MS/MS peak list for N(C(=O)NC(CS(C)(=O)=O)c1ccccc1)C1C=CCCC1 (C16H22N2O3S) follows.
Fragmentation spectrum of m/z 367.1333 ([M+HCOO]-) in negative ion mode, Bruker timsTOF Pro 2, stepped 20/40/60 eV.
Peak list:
MAJOR [>30%]:
78.9867,139.0882
MODERATE [5-30%]:
63.9630,93.0012
MINOR [<5%]:
181.0320,321.1257
